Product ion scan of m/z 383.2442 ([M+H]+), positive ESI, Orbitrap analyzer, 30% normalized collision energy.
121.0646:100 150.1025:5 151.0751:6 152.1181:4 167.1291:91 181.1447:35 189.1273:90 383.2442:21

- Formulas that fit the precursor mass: C22H30N4O2 (+0.1 ppm), C14H32ClFN8O (-0.6 ppm), C22H38OS2 (+1.3 ppm), C14H34N6O4S (+1.8 ppm), C12H31FN10OS (-4.7 ppm); 21 CHNOPSFCl formulas within 5 ppm
- What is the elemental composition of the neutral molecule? C22H30N4O2
- Exercise: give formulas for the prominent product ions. 189.1273 C13H17O+, 167.1291 C8H15N4+, 152.1181 C8H14N3+, 150.1025 C8H12N3+, 121.0646 C8H9O+
- Compound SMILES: COc1ccccc1C1(C(=O)NCc2nnc3n2CCCCC3)CCCCC1
- Compound: 1-(2-methoxyphenyl)-N-({5H,6H,7H,8H,9H-[1,2,4]triazolo[4,3-a]azepin-3-yl}methyl)cyclohexane-1-carboxamide
